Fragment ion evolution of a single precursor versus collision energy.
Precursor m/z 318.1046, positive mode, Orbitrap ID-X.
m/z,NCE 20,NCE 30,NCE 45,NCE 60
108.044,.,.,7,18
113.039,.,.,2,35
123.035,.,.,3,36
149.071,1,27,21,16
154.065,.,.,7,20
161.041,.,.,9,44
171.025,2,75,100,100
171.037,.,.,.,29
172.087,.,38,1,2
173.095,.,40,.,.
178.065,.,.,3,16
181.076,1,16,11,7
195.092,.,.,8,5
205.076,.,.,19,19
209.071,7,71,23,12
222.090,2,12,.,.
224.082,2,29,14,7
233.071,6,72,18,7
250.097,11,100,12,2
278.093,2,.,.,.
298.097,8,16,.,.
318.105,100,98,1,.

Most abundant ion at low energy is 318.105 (C16H14F2N3O2+); at high energy it is 171.025 (C8H5F2O2+).
1. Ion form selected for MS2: [M+H]+
2. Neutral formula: C16H13F2N3O2
3. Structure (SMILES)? c1c(NC(=O)c2cccc(OC(F)F)c2)ccc2c(C)[nH]nc12
